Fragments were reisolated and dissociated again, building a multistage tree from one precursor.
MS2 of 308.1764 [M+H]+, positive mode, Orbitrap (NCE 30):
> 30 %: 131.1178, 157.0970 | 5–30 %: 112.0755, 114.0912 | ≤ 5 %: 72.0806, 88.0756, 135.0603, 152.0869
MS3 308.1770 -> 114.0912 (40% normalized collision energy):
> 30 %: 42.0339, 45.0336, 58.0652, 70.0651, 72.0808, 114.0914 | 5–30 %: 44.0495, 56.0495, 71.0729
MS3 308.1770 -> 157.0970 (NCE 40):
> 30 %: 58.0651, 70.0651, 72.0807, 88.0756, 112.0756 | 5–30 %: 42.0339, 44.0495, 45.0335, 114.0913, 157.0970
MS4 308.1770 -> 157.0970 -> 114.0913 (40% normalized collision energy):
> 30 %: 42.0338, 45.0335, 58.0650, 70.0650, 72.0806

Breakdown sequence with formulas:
C16H23FN3O2+ -(C10H11FN2O)-> C6H12NO+
C16H23FN3O2+ -(C9H10FN)-> C7H13N2O2+ -(CHNO)-> C6H12NO+
1. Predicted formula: C16H22FN3O2
2. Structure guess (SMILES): CN1CCOC(CNC(=O)NC2CC2c2cccc(F)c2)C1
